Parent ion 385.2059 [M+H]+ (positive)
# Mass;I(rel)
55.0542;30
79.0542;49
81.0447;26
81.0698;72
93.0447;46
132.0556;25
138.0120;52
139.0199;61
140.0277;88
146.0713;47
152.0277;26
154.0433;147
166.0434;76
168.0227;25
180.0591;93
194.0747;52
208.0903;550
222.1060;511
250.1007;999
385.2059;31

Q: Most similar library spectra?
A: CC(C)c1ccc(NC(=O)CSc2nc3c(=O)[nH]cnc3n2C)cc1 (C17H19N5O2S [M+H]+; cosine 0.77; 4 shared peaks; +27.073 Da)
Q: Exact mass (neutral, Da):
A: 384.1984
Q: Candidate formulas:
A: C21H28N4OS (+0.6 ppm), C17H31ClF2N2O3 (-1.3 ppm), C18H26F6N2 (-3.6 ppm), C18H34F2O2S2 (+4.7 ppm); 34 CHNOPSFCl formulas within 5 ppm
Q: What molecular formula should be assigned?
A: C21H28N4OS
Q: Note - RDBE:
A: 10
Q: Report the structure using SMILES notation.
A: N(C(=O)CSc1nccnc1N1CCCC(C)C1)c1c(C)cccc1CC
Q: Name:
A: N-(2-ethyl-6-methylphenyl)-2-((3-(3-methylpiperidin-1-yl)pyrazin-2-yl)thio)acetamide
Q: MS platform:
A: Orbitrap ID-X, MSn scans merged into one pseudo-MS2
Q: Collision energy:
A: NCE 20/30/40/60 merged
